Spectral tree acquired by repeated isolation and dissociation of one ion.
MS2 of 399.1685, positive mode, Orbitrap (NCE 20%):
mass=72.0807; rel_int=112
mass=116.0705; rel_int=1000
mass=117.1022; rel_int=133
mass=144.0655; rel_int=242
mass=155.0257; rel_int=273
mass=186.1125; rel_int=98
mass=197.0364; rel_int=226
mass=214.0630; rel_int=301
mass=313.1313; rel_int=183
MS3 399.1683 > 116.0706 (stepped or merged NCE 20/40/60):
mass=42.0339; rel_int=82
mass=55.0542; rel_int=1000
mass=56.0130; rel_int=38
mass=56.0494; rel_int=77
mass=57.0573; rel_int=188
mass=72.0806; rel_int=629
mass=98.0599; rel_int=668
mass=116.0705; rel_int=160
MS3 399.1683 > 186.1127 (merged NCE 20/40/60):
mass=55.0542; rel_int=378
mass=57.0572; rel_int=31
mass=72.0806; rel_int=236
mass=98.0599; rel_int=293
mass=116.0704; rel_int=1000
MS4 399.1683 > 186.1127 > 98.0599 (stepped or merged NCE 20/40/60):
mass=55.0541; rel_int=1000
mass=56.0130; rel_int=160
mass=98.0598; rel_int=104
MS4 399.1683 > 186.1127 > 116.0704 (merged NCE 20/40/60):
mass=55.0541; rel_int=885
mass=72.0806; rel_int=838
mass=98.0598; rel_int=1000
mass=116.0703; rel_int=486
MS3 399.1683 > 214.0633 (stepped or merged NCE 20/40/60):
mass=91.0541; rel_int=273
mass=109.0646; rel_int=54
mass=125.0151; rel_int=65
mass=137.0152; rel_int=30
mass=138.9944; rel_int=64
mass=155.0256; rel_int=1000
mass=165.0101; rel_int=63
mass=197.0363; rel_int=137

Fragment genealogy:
C19H28ClN2O5+ -(C14H18ClNO3)-> C5H10NO2+
C19H28ClN2O5+ -(C10H12ClNO2)-> C9H16NO3+ -(C4H8O2)-> C5H8NO+
C19H28ClN2O5+ -(C10H12ClNO2)-> C9H16NO3+ -(C4H6O)-> C5H10NO2+
C19H28ClN2O5+ -(C9H15NO3)-> C10H13ClNO2+
Question: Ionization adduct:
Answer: [M+H]+
Question: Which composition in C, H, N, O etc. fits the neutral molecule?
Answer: C19H27ClN2O5
Question: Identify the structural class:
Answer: Peptidomimetics / Hybrid peptides
Question: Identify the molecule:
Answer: (S,S)-Valifenalate
Question: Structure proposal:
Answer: COC(=O)CC(NC(=O)C(NC(=O)OC(C)C)C(C)C)c1ccc(Cl)cc1
